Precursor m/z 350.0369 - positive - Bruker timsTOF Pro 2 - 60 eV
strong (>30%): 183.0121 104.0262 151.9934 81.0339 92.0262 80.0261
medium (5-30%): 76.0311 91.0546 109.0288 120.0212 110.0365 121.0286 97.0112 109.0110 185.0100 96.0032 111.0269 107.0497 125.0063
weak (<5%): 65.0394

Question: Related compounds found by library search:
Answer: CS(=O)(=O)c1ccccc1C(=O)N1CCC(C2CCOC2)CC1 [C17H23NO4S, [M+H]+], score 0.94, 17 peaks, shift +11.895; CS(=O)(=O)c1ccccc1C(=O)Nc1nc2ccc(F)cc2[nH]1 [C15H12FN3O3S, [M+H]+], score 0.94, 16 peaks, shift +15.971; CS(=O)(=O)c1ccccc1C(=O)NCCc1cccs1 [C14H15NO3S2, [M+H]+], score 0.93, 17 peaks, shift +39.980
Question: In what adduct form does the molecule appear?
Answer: [M+H]+
Question: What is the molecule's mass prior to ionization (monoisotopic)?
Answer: 349.0288
Question: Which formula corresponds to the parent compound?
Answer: C15H12ClN3O3S
Question: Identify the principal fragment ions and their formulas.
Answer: 183.0121 C8H7O3S+, 125.0063 C6H5OS+, 109.0110 C6H5S+, 107.0497 C7H7O+, 97.0112 C5H5S+, 96.0032 C5H4S+, 76.0311 C6H4+
Question: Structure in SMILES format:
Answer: CS(=O)(=O)c1ccccc1C(=O)Nc1nc2ccc(Cl)cc2[nH]1
